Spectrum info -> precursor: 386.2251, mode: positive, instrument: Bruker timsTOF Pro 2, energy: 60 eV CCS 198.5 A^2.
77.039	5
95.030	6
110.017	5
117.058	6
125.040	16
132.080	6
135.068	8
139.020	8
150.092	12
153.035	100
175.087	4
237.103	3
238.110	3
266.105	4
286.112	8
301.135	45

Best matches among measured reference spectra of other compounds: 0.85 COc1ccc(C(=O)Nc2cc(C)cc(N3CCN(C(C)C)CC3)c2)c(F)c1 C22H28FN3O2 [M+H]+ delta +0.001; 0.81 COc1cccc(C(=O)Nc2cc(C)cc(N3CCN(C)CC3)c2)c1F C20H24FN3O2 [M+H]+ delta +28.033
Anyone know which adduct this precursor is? [M+H]+
Possible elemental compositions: C13H30F2N7O2P (+3.0 ppm), C22H28FN3O2 (+3.3 ppm), C17H26F3N7 (-6.1 ppm), C16H33F2N3O3S (-8.4 ppm); 50 CHNOPSFCl formulas within 10 ppm
Q: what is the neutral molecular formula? C22H28FN3O2
For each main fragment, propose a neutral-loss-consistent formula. 301.135 C17H18FN2O2+; 286.112 C16H15FN2O2+; 153.035 C8H6FO2+; 135.068 C8H9NO+; 125.040 C7H6FO+
Identify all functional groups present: amide, methoxy, tertiary amine, aniline nitrogen, benzene ring, piperazine, aryl fluoride
Molecular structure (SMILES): C1CN(C(C)C)CCN1c1cc(C)cc(NC(=O)c2cccc(OC)c2F)c1
